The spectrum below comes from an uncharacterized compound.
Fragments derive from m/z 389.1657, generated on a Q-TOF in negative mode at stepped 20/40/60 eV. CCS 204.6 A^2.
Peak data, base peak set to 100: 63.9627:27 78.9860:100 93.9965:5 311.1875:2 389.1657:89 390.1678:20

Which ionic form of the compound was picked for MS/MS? [M-H]-. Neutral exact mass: 390.1726. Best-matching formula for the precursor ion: C19H25N4O3S-. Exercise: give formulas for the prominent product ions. 93.9965 CH4NO2S-, 78.9860 CH3O2S-, 63.9627 O2S-. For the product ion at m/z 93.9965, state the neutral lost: C18H21N3O. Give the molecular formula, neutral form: C19H26N4O3S. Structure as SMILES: CC(C)c1ccc(CNC(=O)C2c3cnn(C)c3CCN2S(C)(=O)=O)cc1.
